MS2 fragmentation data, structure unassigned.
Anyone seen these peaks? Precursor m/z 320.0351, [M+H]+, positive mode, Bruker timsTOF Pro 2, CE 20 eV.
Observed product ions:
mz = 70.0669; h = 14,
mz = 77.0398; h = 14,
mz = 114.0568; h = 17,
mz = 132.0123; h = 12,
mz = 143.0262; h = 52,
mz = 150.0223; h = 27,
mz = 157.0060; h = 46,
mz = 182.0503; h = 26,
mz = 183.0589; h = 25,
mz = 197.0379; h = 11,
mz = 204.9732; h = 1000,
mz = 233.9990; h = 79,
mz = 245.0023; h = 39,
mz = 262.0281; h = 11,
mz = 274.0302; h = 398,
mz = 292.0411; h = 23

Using [M+H]+, the arithmetic 320.0351 - 1.0073 gives 319.0278 Da for M.
Only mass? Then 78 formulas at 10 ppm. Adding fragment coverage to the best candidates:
C14H11ClN3O2P +0.3 ppm, 100%
C11H14NO6PS -0.4 ppm, 100%
C12H14ClNO5S -0.9 ppm, 100%
C9H8F2N5O4P -1.2 ppm, 100%
C10H10FN3O6S +1.2 ppm, 100%
Tie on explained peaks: C12H14ClNO5S vs C14H11ClN3O2P. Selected C12H14ClNO5S at -0.9 ppm, RDBE 6.
Given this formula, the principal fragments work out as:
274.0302 C11H13ClNO3S+, loss of formic acid (or H2O + CO) (CH2O2)
245.0023 C10H10ClO3S+, loss of glycine (C2H5NO2)
233.9990 C8H9ClNO3S+, loss of C4H6O2
204.9732 C7H6ClO3S+, loss of C5H9NO2
143.0262 C7H8ClO+, loss of C5H7NO4S
Fragments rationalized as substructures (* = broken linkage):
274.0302 *CN(CC=C)S(=O)(=O)c1ccc(Cl)cc1OC
204.9732 *S(=O)(=O)c1ccc(Cl)cc1OC
143.0262 *c1ccc(Cl)cc1OC
Structure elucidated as C=CCN(CC(=O)O)S(=O)(=O)c1ccc(Cl)cc1OC; its formula is C12H14ClNO5S.
